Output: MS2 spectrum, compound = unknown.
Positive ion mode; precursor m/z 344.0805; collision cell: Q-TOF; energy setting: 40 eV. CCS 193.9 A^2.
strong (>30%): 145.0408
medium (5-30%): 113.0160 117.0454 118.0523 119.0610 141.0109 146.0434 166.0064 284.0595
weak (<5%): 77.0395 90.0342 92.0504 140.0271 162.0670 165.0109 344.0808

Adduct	[M+H]+
Neutral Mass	343.0724
Precursor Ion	C17H15ClN3O3+
Fragments	284.0595 C15H11ClN3O+, 166.0064 C8H5ClNO+, 119.0610 C7H7N2+, 117.0454 C7H5N2+, 113.0160 C6H6Cl+
Neutral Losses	C2H4O2 (acetic acid) to 284.0595
Diagnostic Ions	77.0395 = phenyl
Formula	C17H14ClN3O3
Rdbe	12
Groups	carboxylic acid, amide, benzene ring, pyrazole, aryl chloride
Smiles	c1cc(Cl)cc(C(CC(=O)O)NC(=O)c2ccc3[nH]ncc3c2)c1
